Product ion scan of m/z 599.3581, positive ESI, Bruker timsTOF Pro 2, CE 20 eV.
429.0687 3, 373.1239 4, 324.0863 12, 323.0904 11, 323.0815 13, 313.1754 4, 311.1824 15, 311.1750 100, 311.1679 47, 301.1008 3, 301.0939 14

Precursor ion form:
[2M+Na]+
Identify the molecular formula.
C17H24N2O2
